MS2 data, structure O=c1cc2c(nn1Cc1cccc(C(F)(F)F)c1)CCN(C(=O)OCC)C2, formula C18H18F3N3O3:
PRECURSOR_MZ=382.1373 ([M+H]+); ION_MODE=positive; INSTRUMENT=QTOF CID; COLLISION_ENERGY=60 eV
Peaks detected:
{159.042, 100 "C8H6F3+"; 139.036, 6; 119.030, 5 "C8H4F+"; 109.045, 35 "C7H6F+"}
CCS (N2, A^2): 245.3
